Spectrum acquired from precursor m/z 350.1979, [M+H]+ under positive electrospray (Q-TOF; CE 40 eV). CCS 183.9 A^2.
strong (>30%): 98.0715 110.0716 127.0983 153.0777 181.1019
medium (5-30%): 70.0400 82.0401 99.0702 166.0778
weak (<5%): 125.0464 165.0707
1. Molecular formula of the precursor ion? C20H24N5O+
2. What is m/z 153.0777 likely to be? C6H9N4O+
3. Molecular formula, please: C20H23N5O
4. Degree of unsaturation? 12
5. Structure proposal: CCn1cnnc1CNC(=O)NCc1cccc(-c2cccc(C)c2)c1
